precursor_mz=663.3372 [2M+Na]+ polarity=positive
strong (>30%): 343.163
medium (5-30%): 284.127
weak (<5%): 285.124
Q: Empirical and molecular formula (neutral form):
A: C17H24N2O4
Q: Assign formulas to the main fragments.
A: 343.163 C17H24N2NaO4+; 284.127 C15H19NNaO3+
Q: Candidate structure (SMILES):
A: C1CCC(O)(CC(N)=O)CN1C(=O)Cc1ccc(OCC)cc1
Q: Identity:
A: 2-{1-[2-(4-ethoxyphenyl)acetyl]-3-hydroxypiperidin-3-yl}acetamide
Q: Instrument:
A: Bruker timsTOF Pro 2
Q: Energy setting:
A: 60 eV
Q: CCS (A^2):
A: 246.8
